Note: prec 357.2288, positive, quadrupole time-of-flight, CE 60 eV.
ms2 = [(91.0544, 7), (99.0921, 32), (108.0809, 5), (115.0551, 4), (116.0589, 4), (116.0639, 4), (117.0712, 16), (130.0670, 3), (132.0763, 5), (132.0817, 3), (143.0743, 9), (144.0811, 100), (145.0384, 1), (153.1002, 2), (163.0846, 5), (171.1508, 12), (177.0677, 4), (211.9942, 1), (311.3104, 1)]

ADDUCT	[M+H]+
FORMULA	C20H28N4O2
FRAGMENTS	171.1508 C9H19N2O+; 144.0811 C10H10N+; 99.0921 C5H11N2+
SMILES	O=C(NCCc1cc2ccccc2[nH]1)N1CCN(C2CCOCC2)CC1
